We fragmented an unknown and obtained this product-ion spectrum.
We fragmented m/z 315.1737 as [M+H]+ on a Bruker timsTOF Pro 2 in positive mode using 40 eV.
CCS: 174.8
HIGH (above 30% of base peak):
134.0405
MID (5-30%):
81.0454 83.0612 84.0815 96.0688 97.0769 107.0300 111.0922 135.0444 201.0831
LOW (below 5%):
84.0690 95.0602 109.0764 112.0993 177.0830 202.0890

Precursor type [M+H]+; M(neutral) = 315.1737 - 1.0073 = 314.1664 Da.
34 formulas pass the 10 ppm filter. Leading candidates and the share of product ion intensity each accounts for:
C15H26N2O3S 0.0 ppm, 82%
C13H20F2N6O -0.8 ppm, 77%
C16H19FN6 +2.9 ppm, 84%
C9H27N6O2PS +3.3 ppm, 78%
Note: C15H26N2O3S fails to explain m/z 107.0300, but C16H19FN6 accounts for it as C7H4F+.
The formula C16H19FN6 best accounts for the observed fragments, at +2.9 ppm and RDBE 10.
My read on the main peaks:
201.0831 C12H10FN2+, loss of C4H10N4
134.0405 C8H5FN+, loss of C8H15N5
107.0300 C7H4F+, loss of C9H16N6
97.0769 C5H9N2+, loss of C11H11FN4
84.0815 C5H10N+, loss of C11H10FN5
83.0612 C4H7N2+, loss of C12H13FN4
81.0454 C4H5N2+, loss of C12H15FN4
Substructures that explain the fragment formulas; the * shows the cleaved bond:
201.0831 *C1CN(Cc2cccc(C#N)c2F)CC1*
134.0405 *Cc1cccc(C#N)c1F
107.0300 *Cc1cccc(*)c1F
The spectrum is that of 3-{[(3R,4S)-3-(dimethylamino)-4-(1H-1,2,3-triazol-1-yl)pyrrolidin-1-yl]methyl}-2-fluorobenzonitrile, C16H19FN6, SMILES CN(C)C1CN(Cc2cccc(C#N)c2F)CC1n1ccnn1.
